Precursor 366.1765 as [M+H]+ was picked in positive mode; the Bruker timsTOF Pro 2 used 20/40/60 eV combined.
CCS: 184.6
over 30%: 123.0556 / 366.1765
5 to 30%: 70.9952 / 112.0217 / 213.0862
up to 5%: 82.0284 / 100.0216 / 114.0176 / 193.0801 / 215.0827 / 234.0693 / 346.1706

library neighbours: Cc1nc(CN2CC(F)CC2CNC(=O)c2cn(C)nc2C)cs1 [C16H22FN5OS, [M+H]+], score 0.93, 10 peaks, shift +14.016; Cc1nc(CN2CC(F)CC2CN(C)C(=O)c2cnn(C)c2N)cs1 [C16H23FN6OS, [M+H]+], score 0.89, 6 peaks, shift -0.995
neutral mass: 365.1686
formula: C17H24FN5OS
neutral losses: FH (hydrogen fluoride) to 346.1706
smiles: Cc1nc(CN2CC(F)CC2CN(C)C(=O)c2cn(C)nc2C)cs1
